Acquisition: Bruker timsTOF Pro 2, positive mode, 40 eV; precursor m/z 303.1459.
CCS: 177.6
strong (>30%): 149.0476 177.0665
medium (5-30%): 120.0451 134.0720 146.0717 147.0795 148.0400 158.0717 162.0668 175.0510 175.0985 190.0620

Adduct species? [M+H]+
Suggest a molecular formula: C15H18N4O3
Structural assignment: CC(C)Cc1nc(CNc2ccc3oc(=O)n(C)c3c2)no1
